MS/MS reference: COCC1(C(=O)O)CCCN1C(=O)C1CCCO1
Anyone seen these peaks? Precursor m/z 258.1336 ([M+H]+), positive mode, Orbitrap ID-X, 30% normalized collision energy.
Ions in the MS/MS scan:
s [>30%]: 71.0491 [C4H7O+], 114.0913 [C6H12NO+], 128.0706 [C6H10NO2+], 160.0969 [C7H14NO3+], 226.1078 [C11H16NO4+]
m [5-30%]: 156.0655 [C7H10NO3+], 212.1285 [C11H18NO3+]
w [<5%]: 100.0756 [C5H10NO+]
